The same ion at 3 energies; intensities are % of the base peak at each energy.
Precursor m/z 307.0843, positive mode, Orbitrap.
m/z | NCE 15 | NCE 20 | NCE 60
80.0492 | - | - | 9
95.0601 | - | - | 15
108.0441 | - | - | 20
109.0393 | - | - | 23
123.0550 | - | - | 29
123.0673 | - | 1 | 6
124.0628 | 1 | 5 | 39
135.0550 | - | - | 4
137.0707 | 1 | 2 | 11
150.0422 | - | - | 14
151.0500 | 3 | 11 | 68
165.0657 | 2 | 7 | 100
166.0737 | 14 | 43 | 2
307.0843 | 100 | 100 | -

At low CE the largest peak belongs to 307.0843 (C15H16ClN2O3+); by high CE, 165.0657 (C8H9N2O2+) is largest.
{"adduct": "[M+H]+", "formula": "C15H15ClN2O3", "smiles": "COc1ccc(NC(=O)COc2ccc(Cl)cc2C)cn1"}
